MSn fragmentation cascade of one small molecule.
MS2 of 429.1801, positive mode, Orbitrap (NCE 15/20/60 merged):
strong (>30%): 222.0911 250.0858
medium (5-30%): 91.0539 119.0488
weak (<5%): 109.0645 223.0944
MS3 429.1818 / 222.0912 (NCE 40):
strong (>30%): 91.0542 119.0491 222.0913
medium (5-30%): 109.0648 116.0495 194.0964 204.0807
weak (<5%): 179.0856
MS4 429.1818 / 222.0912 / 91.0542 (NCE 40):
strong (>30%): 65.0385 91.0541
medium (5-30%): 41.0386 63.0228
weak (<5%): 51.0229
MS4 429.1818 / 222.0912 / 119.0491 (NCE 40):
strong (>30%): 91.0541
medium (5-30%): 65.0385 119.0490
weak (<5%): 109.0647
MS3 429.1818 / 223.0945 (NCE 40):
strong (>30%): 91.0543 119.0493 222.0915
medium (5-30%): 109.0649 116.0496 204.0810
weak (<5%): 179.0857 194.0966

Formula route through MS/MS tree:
C26H25N2O4+, minus C11H13NO3 gives C15H12NO+, minus C8H5NO gives C7H7+
C26H25N2O4+, minus C11H13NO3 gives C15H12NO+, minus C7H5N gives C8H7O+
adduct: [M+H]+
formula: C26H24N2O4
smiles: c1cccc2c1CN(C(C(=O)NC(Cc1ccccc1)C(=O)OC)c1ccccc1)C2=O
